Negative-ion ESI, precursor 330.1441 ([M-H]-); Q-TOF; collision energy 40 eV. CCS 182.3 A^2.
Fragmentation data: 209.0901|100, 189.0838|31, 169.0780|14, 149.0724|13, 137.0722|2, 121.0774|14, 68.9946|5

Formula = C15H20F3N3O2
Smiles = Cc1ccc(O)c(CN2CCCC(C(=O)NCC(F)(F)F)C2)n1
Name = 1-[(3-hydroxy-6-methylpyridin-2-yl)methyl]-N-(2,2,2-trifluoroethyl)piperidine-3-carboxamide
